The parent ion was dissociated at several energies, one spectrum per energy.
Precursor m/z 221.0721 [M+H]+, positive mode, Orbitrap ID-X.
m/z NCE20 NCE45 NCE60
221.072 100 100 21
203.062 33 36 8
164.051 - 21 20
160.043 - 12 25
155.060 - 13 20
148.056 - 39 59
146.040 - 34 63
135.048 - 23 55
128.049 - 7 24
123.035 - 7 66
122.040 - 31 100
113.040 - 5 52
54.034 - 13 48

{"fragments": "203.062 C11H8FN2O+; 160.043 C9H5FN2+; 155.060 C10H7N2+; 146.040 C9H5FN+", "formula": "C11H9FN2O2", "smiles": "Cc1cn(-c2ccc(F)cc2)nc1C(=O)O"}
